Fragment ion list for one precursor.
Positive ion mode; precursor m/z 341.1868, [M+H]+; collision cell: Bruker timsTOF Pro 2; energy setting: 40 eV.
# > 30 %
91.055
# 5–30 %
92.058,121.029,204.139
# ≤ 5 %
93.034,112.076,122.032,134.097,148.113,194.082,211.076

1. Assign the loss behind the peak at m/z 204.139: C7H7NO2
2. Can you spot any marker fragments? 91.055 = benzyl/tropylium
3. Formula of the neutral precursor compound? C20H24N2O3
4. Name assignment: N-[(4-benzyl-1,4-oxazepan-2-yl)methyl]-3-hydroxybenzamide
5. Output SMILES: O=C(NCC1CN(Cc2ccccc2)CCCO1)c1cccc(O)c1
